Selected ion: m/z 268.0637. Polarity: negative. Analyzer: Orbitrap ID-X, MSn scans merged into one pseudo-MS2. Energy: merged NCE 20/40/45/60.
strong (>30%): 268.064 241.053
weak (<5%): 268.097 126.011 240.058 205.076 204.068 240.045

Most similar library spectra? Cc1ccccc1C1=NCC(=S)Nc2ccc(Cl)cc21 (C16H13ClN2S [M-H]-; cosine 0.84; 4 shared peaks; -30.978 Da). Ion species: [M-H]-. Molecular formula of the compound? C15H12ClN3. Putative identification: GKI-1. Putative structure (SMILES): N(c1ccc(Cl)cc1)c1cccc(-c2cn[nH]c2)c1.
